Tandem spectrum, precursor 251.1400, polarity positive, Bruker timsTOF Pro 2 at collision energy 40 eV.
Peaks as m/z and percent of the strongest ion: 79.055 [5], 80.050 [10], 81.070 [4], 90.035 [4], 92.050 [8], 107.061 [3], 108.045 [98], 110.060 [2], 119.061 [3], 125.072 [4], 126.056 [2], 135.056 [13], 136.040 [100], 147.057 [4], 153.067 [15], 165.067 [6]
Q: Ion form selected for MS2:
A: [M+H]+
Q: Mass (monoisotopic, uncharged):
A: 250.1317
Q: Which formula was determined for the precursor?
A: C13H19N2O3+
Q: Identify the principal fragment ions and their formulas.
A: 153.067 C7H9N2O2+; 136.040 C7H6NO2+; 108.045 C6H6NO+
Q: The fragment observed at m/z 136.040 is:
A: C7H6NO2+
Q: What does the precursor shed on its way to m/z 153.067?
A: C6H10O
Q: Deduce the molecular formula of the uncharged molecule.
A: C13H18N2O3
Q: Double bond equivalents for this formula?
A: 6
Q: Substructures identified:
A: amide, pyridine
Q: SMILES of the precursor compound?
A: C1OCCCC1CNC(=O)c1cc(C)nc(O)c1
